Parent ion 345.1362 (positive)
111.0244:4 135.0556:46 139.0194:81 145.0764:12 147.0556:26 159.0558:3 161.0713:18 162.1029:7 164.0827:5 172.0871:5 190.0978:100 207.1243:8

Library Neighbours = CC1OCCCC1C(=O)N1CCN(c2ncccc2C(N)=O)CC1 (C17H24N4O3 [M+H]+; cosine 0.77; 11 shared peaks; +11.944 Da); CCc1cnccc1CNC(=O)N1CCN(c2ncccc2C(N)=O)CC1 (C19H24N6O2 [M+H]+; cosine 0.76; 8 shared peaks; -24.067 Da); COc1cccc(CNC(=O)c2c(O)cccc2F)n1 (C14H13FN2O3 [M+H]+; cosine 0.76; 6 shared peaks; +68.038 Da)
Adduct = [M+H]+
Formula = C17H17FN4O3
Precursor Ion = C17H18FN4O3+
Smiles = NC(=O)c1cccnc1N1CCN(C(=O)c2ccc(F)cc2O)CC1
Instrument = Bruker timsTOF Pro 2
Collision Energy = 40 eV
Ccs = 181.9
